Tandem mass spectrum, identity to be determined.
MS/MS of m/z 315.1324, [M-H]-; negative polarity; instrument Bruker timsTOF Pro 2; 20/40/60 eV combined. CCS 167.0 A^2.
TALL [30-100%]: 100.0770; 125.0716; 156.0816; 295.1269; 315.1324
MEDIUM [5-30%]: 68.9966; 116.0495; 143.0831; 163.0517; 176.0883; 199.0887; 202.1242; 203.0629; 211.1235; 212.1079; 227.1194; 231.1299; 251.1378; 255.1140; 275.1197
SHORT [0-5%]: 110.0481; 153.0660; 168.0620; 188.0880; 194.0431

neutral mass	316.1399
precursor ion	C15H18F3N2O2-
fragments	295.1269 C15H17F2N2O2-; 231.1299 C14H16FN2-; 199.0887 C9H12FN2O2-; 125.0716 C6H9N2O-; 100.0770 C5H10NO-
neutral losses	FH (hydrogen fluoride) to 295.1269
formula	C15H19F3N2O2
rdbe	6
groups	alcohol; urea; benzene ring; trifluoromethyl
smiles	CCC1(O)CN(C(=O)NC(Cc2ccccc2)C(F)(F)F)C1
